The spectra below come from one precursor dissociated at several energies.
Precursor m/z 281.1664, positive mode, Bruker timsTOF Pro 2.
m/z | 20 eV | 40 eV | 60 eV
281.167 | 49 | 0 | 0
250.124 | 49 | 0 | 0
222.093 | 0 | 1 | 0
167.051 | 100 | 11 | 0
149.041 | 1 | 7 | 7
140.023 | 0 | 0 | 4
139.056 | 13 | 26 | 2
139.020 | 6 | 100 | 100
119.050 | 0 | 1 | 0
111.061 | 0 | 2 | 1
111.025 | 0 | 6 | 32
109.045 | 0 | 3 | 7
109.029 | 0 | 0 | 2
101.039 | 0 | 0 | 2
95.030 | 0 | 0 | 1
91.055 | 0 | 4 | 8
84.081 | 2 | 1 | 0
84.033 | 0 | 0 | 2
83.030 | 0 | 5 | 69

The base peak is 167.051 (C9H8FO2+) when the collision energy is low and 139.020 (C7H4FO2+) when it is high.
ADDUCT: [M+H]+
FRAGMENTS: 250.124 C14H17FNO2+, 167.051 C9H8FO2+, 139.056 C8H8FO+, 139.020 C7H4FO2+, 111.025 C6H4FO+, 83.030 C5H4F+
FORMULA: C15H21FN2O2
SMILES: CCOc1c(F)cccc1C(=O)N1CCCC(NC)C1
